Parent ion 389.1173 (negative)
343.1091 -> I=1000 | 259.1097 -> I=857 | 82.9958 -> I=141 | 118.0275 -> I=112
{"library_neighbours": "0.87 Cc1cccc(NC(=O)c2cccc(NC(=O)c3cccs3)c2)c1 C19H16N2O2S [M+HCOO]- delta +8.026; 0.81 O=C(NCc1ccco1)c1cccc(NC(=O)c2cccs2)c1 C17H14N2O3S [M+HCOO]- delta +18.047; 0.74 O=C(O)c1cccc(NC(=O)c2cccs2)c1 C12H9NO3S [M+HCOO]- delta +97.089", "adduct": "[M+HCOO]-", "candidate_formulas": "C17H22ClFO4 (+0.1 ppm), C18H20N2O3S (-1.1 ppm), C12H23Cl2FN4O2 (+2.6 ppm), C13H23F3N2OS2 (-3.8 ppm); 83 CHNOPSFCl formulas within 10 ppm", "formula": "C18H20N2O3S", "fragments": "343.1091 C18H19N2O3S-, 259.1097 C14H15N2O3-, 82.9958 C4H3S-", "neutral_losses": "CH2O2 (formic acid from the adduct) to 343.1091", "smiles": "O=C(NC1CCC(O)CC1)c1cccc(NC(=O)c2cccs2)c1", "instrument": "Bruker timsTOF Pro 2", "collision_energy": "stepped 20/40/60 eV", "ccs": "196.4"}
